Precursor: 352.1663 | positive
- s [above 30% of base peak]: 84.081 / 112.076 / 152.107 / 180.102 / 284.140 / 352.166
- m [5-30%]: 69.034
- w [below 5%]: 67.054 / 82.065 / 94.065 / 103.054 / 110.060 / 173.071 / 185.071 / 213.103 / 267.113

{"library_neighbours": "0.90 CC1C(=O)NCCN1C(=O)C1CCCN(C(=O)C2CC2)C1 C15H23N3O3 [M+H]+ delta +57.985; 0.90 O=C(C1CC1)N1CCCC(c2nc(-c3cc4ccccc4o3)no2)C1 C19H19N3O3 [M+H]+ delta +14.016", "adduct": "[M+H]+", "formula": "C20H21N3O3", "fragments": "284.140 C16H18N3O2+; 112.076 C6H10NO+; 84.081 C5H10N+", "smiles": "C#CCOc1cccc(-c2noc(C3CCCN(C(=O)C4CC4)C3)n2)c1", "instrument": "Bruker timsTOF Pro 2", "collision_energy": "stepped 20/40/60 eV", "ccs": "183.8"}
